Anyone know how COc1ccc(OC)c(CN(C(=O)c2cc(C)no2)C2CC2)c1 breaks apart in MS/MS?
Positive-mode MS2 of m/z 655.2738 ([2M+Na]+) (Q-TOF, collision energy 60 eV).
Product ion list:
major [> 30 %]: [339.131 [C17H20N2NaO4+]]
moderate [5–30 %]: [151.075 [C9H11O2+]]
minor [≤ 5 %]: [121.063,121.078,309.086]
